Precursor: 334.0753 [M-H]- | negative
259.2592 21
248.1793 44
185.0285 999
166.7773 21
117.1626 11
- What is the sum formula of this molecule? C16H17NO5S
- Exercise: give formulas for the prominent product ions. 185.0285 C8H9O3S-
- Interpret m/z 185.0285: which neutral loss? C8H7NO2
- Structural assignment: COc1ccc(C)cc1S(=O)(=O)NC(C(=O)O)c1ccccc1
- Which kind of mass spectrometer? Bruker timsTOF Pro 2
- CE: 40 eV
- Collision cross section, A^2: 197.4
